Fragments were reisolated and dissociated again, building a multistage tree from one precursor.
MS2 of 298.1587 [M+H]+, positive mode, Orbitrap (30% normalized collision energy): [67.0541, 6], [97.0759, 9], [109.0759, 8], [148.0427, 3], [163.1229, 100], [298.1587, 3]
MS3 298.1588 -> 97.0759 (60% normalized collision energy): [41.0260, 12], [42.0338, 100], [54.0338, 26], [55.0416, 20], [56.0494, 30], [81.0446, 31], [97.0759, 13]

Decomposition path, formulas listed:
C14H24N3O2S+ -(C9H15NO2S)-> C5H9N2+
Question: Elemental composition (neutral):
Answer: C14H23N3O2S
Question: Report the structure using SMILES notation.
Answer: Cn1cc(CN2CCS(=O)(=O)CC2)c(C2CCCC2)n1
